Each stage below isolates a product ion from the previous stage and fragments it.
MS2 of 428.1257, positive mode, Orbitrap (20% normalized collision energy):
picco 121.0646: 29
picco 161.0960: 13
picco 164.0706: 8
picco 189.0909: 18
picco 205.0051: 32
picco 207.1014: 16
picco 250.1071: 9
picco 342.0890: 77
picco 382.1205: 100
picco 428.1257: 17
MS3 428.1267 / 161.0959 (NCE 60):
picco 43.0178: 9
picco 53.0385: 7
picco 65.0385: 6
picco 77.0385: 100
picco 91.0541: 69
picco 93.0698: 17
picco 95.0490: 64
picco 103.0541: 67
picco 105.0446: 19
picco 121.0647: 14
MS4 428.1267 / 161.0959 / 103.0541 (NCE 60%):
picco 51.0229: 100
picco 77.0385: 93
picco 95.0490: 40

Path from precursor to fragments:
C23H23ClNO5+, minus C12H10ClNO4 gives C11H13O+, minus C3H6O gives C8H7+
{"adduct": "[M+H]+", "formula": "C23H22ClNO5", "smiles": "CC(C)(Oc1ccc(CCNC(=O)c2ccc(-c3ccc(Cl)cc3)o2)cc1)C(=O)O"}
